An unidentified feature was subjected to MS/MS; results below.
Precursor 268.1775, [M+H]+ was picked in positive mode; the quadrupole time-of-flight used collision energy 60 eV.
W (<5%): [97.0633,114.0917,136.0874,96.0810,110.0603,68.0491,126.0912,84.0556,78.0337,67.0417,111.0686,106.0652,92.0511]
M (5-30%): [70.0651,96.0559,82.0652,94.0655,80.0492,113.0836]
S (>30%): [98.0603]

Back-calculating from [M+H]+, 268.1775 - 1.0073 yields a neutral mass of 267.1702 Da.
My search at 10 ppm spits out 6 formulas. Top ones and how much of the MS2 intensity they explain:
C9H22FN5O3 -1.7 ppm, 13%
C12H21N5O2 +2.6 ppm, 100%
C10H26N3O3P -3.6 ppm, 14%
In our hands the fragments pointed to C12H21N5O2: +2.6 ppm, RDBE 5.
Annotated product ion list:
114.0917 C6H12NO+, loss of C6H10N4O
113.0836 C4H9N4+, loss of C8H13NO2
98.0603 C5H8NO+, loss of C7H14N4O
97.0633 C6H9O+, loss of C6H13N5O
96.0559 C4H6N3+, loss of C8H16N2O2
94.0655 C6H8N+, loss of C6H14N4O2
82.0652 C5H8N+, loss of C7H14N4O2
80.0492 C5H6N+, loss of C7H16N4O2
70.0651 C4H8N+, loss of C8H14N4O2; pyrrolinium (proline/pyrrolidine immonium)
Annotated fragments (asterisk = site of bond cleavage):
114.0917 *N1CCCC1(*)COC
113.0836 *N(*)Cc1nc(C)n[nH]1
96.0559 *Cc1nc(C)n[nH]1
Confirmed: c1(C)n[nH]c(CN2CCCC2(COC)C(=O)NC)n1 (C12H21N5O2).
Positional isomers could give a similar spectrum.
